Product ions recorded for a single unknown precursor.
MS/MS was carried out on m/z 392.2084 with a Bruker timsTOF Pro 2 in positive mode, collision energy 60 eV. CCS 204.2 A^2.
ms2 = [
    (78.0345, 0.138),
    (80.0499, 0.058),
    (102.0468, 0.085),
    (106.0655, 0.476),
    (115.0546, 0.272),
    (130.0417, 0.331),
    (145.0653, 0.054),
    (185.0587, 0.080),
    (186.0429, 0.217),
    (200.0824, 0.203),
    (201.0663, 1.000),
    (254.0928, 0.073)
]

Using [M+H]+, the arithmetic 392.2084 - 1.0073 gives 391.2011 Da for M.
Entry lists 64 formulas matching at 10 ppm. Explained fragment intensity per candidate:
C22H25N5O2 +0.8 ppm, 100%
C19H26FN5O3 -2.2 ppm, 98%
C19H29ClF3N3 +2.3 ppm, 69%
C20H30N3O3P -3.5 ppm, 98%
C21H30ClN3O2 -3.9 ppm, 98%
Rather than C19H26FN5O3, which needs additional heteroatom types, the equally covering C22H25N5O2 is selected (+0.8 ppm, RDBE 13).
Key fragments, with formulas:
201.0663 C11H9N2O2+, loss of C11H17N3
200.0824 C11H10N3O+, loss of C11H16N2O
130.0417 C7H4N3+, loss of C15H22N2O2
106.0655 C7H8N+, loss of C15H18N4O2
78.0345 C5H4N+, loss of C17H22N4O2
Cleavage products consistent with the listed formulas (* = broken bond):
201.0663 *C(=O)c1cc(-c2ccccc2OC)n[nH]1
200.0824 *C(=O)N1CCN(C(*)c2ccccn2)CC1
106.0655 *C(C)c1ccccn1
78.0345 *c1ccccn1
Solution: 1-[3-(2-methoxyphenyl)-1H-pyrazole-5-carbonyl]-4-[1-(pyridin-2-yl)ethyl]piperazine (C22H25N5O2), SMILES COc1ccccc1-c1cc(C(=O)N2CCN(C(C)c3ccccn3)CC2)[nH]n1.
